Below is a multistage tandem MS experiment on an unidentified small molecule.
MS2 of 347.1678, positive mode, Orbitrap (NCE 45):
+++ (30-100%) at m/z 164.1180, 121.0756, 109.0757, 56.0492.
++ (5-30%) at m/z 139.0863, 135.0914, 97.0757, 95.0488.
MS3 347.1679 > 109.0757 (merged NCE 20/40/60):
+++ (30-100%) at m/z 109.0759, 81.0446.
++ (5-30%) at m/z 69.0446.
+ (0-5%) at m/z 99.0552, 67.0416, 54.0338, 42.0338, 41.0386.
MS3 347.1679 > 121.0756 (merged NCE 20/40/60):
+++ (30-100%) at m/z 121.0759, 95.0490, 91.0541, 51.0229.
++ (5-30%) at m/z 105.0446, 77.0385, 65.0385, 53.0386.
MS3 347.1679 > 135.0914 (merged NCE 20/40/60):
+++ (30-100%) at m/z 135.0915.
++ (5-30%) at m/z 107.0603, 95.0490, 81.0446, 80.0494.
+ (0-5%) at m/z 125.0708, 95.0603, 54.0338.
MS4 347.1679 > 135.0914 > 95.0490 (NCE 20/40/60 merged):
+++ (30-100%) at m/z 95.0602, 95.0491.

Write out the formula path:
C18H21F2N4O+ -(C12H12F2N2O)-> C6H9N2+
C18H21F2N4O+ -(C11H12F2N2O)-> C7H9N2+
C18H21F2N4O+ -(C10H10F2N2O)-> C8H11N2+
Q: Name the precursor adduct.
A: [M+H]+
Q: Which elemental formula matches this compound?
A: C18H20F2N4O
Q: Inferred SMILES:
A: O=C(NC(c1ccccc1)C(F)F)N1CCn2nc(C3CC3)cc2C1
